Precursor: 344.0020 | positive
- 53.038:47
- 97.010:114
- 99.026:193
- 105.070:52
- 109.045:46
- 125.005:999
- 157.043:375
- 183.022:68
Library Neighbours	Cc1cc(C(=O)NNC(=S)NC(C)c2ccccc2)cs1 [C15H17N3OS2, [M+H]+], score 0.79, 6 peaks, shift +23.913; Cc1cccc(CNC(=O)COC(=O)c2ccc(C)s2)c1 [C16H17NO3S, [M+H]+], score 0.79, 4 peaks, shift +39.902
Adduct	[M+H]+
Neutral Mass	342.9949
Candidate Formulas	C13H11Cl2N3O2S (-0.5 ppm), C9H14NO7PS2 (-0.6 ppm), C11H7ClFN5O3S (+1.5 ppm), C9H3F6N5OS (-4.5 ppm), C8H6Cl2F3N7O (-4.6 ppm); 53 CHNOPSFCl formulas within 5 ppm
Formula	C13H11Cl2N3O2S
Fragments	183.022 C7H7N2O2S+, 157.043 C6H9N2OS+, 125.005 C6H5OS+, 99.026 C5H7S+, 97.010 C5H5S+
Smiles	Cc1ccsc1C(=O)NNC(=O)Nc1ccc(Cl)c(Cl)c1
Instrument	Orbitrap ID-X
Collision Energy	merged NCE 20/30/60
